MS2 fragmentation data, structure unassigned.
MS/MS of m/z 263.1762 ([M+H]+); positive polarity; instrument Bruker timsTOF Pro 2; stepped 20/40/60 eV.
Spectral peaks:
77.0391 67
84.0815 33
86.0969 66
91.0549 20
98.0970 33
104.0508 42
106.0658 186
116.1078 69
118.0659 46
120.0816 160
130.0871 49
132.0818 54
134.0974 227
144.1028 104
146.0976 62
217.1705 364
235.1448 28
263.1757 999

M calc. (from [M+H]+): 263.1762 - 1.0073 = 262.1689 Da
Against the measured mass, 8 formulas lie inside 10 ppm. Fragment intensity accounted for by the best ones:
C12H23FN2O3 -1.3 ppm, 22%
C15H22N2O2 +3.0 ppm, 73%
C8H19FN8O +8.9 ppm, 36%
C12H26N2O2S -9.8 ppm, 22%
Peak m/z 144.1028 is consistent with C7H14NO2+, a subformula of C15H22N2O2 but not of C8H19FN8O.
Most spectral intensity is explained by C15H22N2O2; it sits at +3.0 ppm with RDBE 6.
Subformula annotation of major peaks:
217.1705 C14H21N2+, loss of formic acid (or H2O + CO) (CH2O2)
144.1028 C7H14NO2+, loss of C8H9N
134.0974 C9H12N+, loss of C6H11NO2
120.0816 C8H10N+, loss of C7H13NO2
116.1078 C6H14NO+, loss of C9H9NO
106.0658 C7H8N+, loss of C8H15NO2
77.0391 C6H5+, loss of C9H18N2O2; phenyl
Structural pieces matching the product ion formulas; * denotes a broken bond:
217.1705 *C(CC)N1CCCN(c2ccccc2)CC1
77.0391 *c1ccccc1
Structure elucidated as C1CCN(c2ccccc2)CCN1C(CC)C(=O)O; its formula is C15H22N2O2.
